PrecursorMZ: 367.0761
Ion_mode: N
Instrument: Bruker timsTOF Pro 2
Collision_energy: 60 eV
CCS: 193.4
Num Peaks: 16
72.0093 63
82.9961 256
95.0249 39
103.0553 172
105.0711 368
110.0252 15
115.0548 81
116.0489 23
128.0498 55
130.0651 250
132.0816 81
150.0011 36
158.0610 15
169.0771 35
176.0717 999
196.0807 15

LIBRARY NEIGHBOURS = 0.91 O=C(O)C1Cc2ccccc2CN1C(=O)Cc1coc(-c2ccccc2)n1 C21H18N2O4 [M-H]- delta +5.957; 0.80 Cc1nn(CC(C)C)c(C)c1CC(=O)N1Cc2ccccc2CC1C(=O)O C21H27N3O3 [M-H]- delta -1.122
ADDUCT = [M-H]-
CANDIDATE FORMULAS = C19H16N2O4S (+0.8 ppm), C15H20F3O3PS (+3.0 ppm), C17H21O5PS (-3.7 ppm), C16H14F2N2O6 (+3.8 ppm); 153 CHNOPSFCl formulas within 10 ppm
FORMULA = C19H16N2O4S
NAME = 2-{2-[2-(thiophen-2-yl)-1,3-oxazol-4-yl]acetyl}-1,2,3,4-tetrahydroisoquinoline-3-carboxylic acid
SMILES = c1(CC(=O)N2Cc3ccccc3CC2C(=O)O)coc(-c2cccs2)n1
